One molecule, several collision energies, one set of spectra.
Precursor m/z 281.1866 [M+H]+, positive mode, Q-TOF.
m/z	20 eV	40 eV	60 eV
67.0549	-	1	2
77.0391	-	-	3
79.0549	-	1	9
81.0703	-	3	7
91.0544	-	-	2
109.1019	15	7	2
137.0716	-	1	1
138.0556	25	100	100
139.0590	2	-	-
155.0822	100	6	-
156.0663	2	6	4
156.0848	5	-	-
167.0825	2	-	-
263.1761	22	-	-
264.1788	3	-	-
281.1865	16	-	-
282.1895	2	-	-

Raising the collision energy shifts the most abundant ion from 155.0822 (C7H11N2O2+) to 138.0556 (C7H8NO2+).
formula: C15H24N2O3
name: N-[2-(hydroxymethyl)cycloheptyl]-5-(propan-2-yl)-1,2-oxazole-3-carboxamide
smiles: CC(C)c1cc(C(=O)NC2CCCCCC2CO)no1
